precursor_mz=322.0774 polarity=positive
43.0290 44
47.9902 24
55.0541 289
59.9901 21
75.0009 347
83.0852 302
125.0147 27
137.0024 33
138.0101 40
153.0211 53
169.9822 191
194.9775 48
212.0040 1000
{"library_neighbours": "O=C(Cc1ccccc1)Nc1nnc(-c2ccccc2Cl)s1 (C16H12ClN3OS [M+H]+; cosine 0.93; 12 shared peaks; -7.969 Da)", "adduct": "[M+H]+", "formula": "C15H16ClN3OS", "groups": "amide, benzene ring, aryl chloride", "smiles": "c1ccc(Cl)c(-c2nnc(NC(=O)C3CCCCC3)s2)c1", "instrument": "Orbitrap ID-X", "collision_energy": "60% (normalized)"}
